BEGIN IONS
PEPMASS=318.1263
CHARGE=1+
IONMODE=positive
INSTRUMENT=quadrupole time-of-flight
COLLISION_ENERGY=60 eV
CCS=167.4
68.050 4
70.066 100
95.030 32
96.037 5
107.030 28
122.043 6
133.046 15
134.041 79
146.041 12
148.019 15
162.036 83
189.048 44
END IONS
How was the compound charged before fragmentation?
[M+H]+
So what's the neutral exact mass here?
317.1176
Formula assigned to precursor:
C16H17FN3O3+
Give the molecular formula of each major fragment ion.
189.048 C10H6FN2O+, 146.041 C9H5FN+, 96.037 C6H5F+, 95.030 C6H4F+, 70.066 C4H8N+, 68.050 C4H6N+
Formula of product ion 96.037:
C6H5F+
Determine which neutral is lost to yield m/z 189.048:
C6H11NO2
Hallmark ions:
70.066 = pyrrolinium (proline/pyrrolidine immonium)
Give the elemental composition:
C16H16FN3O3
Unsaturation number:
10
Moieties:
ester, amide, benzene ring, pyrrolidine, pyrazole, aryl fluoride
SMILES:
CC(=O)N1CCC(OC(=O)c2c[nH]nc2-c2ccc(F)cc2)C1
